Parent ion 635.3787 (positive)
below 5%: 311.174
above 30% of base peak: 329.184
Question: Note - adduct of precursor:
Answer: [2M+Na]+
Question: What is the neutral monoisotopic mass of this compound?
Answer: 306.1943
Question: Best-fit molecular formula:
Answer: C17H26N2O3
Question: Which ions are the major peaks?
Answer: 329.184 C17H26N2NaO3+, 311.174 C17H24N2NaO2+
Question: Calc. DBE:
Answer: 6
Question: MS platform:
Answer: Bruker timsTOF Pro 2
Question: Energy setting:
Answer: 60 eV
Question: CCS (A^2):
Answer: 247.1
